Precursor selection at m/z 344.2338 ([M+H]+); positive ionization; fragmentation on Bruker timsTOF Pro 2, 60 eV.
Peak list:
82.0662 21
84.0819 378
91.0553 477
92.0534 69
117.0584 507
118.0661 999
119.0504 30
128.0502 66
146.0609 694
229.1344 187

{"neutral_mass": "343.2260", "precursor_ion": "C20H30N3O2+", "fragments": "146.0609 C9H8NO+; 118.0661 C8H8N+; 117.0584 C8H7N+; 91.0553 C7H7+; 84.0819 C5H10N+", "formula": "C20H29N3O2", "rdbe": "8", "groups": "amide; tertiary amine; pyridine; morpholine; pyrrolidine", "smiles": "C1CC(CN2CC(C)OC(C)C2)N(C(=O)C2CC2c2cccnc2)C1"}
